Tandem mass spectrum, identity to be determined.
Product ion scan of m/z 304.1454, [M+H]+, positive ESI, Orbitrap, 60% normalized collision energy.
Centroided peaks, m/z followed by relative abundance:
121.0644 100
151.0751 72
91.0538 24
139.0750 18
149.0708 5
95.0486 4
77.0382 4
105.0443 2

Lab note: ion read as [M+H]+, so M = 304.1454 - 1.0073 = 303.1381 Da.
Elemental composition C16H18FN3O2 (-0.6 ppm, RDBE 9), picked from 15 formulas within 5 ppm.
Consistent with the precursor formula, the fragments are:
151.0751 C9H11O2+, loss of C7H8FN3
139.0750 C8H11O2+, loss of C8H8FN3
121.0644 C8H9O+, loss of C8H10FN3O; methoxybenzyl
95.0486 C6H7O+, loss of C10H12FN3O
91.0538 C7H7+, loss of C9H12FN3O2; benzyl/tropylium
77.0382 C6H5+, loss of C10H14FN3O2; phenyl
Putative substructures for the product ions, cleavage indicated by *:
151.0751 *Cc1ccc(OC)cc1OC
139.0750 *c1ccc(OC)cc1OC
Hit: 6-Cyclopropyl-N-[(2,4-dimethoxyphenyl)methyl]-5-fluoropyrimidin-4-amine, C16H18FN3O2, COc1ccc(CNc2ncnc(C3CC3)c2F)c(OC)c1
